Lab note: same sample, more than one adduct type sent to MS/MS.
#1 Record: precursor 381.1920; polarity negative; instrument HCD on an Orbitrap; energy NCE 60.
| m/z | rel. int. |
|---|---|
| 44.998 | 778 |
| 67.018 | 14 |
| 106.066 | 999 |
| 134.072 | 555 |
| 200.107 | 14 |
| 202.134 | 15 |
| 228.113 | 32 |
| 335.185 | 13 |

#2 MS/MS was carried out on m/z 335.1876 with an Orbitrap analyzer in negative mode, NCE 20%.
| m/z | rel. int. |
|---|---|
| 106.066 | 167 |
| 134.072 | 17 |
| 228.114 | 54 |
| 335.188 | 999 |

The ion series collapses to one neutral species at 336.1938 from 381.1920 as [M+HCOO]-, 336.1949 from 335.1876 as [M-H]-.
{"formula": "C20H24N4O", "fragments": "from the [M+HCOO]- precursor, 228.113 C13H14N3O-; 134.072 C7H8N3-; 106.066 C7H8N-", "smiles": "Cc1cccc(NC(=O)C2CCN(c3ccc(C4CC4)nn3)CC2)c1"}
